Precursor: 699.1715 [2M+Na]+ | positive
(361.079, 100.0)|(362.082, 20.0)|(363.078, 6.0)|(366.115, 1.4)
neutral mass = 338.0901
formula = C16H16F2N2O2S
instrument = Bruker timsTOF Pro 2
collision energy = 20 eV
ccs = 251.8
